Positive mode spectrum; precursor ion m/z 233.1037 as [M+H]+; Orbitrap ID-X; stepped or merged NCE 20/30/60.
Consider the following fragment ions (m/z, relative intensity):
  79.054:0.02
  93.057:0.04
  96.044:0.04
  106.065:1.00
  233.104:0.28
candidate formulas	C11H12N4O2 (+1.7 ppm), C6H15F3N4S (-2.3 ppm), C8H16ClF3N2 (+4.4 ppm); 5 CHNOPSFCl formulas within 5 ppm
formula	C11H12N4O2
rdbe	8
smiles	Cc1ncc([N+](=O)[O-])n1CCc1ccncc1
name	Panidazole
